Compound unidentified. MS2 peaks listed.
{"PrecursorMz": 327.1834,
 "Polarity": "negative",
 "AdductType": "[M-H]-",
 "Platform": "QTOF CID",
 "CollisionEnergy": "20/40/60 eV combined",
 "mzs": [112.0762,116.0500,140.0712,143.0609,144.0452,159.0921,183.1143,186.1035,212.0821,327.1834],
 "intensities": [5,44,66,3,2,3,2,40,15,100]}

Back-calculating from [M-H]-, 327.1834 + 1.0073 yields a neutral mass of 328.1907 Da.
Considering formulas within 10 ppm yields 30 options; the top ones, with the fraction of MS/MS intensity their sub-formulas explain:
C15H25FN4O3 -1.2 ppm, 89%
C9H26FN8O2P +1.9 ppm, 73%
C18H24N4O2 +2.3 ppm, 99%
C16H29N2O3P -2.8 ppm, 67%
Going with C18H24N4O2 here - most fragments fit it, +2.3 ppm off, RDBE 9.
Sub-formulas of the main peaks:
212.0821 C12H10N3O-, loss of C6H13NO
186.1035 C11H12N3-, loss of C7H11NO2
140.0712 C7H10NO2-, loss of C11H13N3
116.0500 C8H6N-, loss of C10H17N3O2
112.0762 C6H10NO-, loss of C12H13N3O
Identified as 3-(2-hydroxycyclohexyl)-1-{1-[2-(1H-pyrazol-1-yl)phenyl]ethyl}urea (C18H24N4O2); SMILES: CC(NC(=O)NC1CCCCC1O)c1ccccc1-n1cccn1
Positional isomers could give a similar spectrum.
